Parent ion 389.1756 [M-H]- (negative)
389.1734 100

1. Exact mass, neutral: 390.1831
2. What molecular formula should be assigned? C25H26O4
3. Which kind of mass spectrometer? Orbitrap ID-X
4. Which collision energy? NCE 20
